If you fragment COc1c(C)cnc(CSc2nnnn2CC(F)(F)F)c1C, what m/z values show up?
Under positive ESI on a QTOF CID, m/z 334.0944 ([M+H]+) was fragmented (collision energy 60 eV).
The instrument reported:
ABUNDANT (above 30% of base peak): 77.0394, 79.0549, 106.0657, 136.0762, 150.0917, 166.0327
LESS ABUNDANT (5-30%): 120.0813, 121.0528
